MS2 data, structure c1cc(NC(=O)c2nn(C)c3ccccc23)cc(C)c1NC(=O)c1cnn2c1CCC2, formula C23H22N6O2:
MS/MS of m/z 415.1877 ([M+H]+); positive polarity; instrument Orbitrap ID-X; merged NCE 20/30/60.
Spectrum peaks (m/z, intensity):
Intense [> 30 %]: m/z 159.055 [C9H7N2O+]
Moderate [5–30 %]: m/z 104.049 [C7H6N+] 135.055 [C7H7N2O+] 177.066 [C9H9N2O2+] 239.129 [C14H15N4+] 415.188 [C23H23N6O2+]
